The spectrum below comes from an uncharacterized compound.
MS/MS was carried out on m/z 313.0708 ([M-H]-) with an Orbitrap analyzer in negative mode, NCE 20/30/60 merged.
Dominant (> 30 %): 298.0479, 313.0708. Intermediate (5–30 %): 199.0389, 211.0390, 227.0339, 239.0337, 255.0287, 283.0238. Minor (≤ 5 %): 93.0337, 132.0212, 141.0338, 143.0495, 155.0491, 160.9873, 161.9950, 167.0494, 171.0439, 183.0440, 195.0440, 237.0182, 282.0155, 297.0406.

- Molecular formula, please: C17H14O6
- Biosynthesis-based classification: Shikimates and Phenylpropanoids > Isoflavonoids > Isoflavones
- Contained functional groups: phenol; methoxy; benzene ring
- Proposed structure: COc1ccc(-c2coc3cc(O)c(OC)c(O)c3c2=O)cc1
- What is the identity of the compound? Irisolidone
